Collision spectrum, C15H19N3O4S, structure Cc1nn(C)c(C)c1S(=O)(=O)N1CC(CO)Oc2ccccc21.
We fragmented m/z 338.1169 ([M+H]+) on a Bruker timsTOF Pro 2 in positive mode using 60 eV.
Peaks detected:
110.084:100 (C6H10N2+)|109.077:41 (C6H9N2+)|111.092:41 (C6H11N2+)|120.045:28 (C7H6NO+)|94.066:23 (C6H8N+)|146.061:15 (C9H8NO+)|95.061:13 (C5H7N2+)|134.060:11 (C8H8NO+)|158.052:9|109.053:8 (C6H7NO+)|91.055:7 (C7H7+)|106.066:7 (C7H8N+)
